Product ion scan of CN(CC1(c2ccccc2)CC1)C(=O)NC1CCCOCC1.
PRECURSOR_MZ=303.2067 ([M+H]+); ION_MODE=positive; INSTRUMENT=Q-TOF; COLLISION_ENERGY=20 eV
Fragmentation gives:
strong (>30%): 131.0866 [C10H11+] 162.1286 [C11H16N+] 188.1078 [C12H14NO+] 303.2076 [C18H27N2O2+]
medium (5-30%): 160.1129 [C11H14N+] 205.1343 [C12H17N2O+]
weak (<5%): 81.0712 [C6H9+] 99.0815 [C6H11O+]
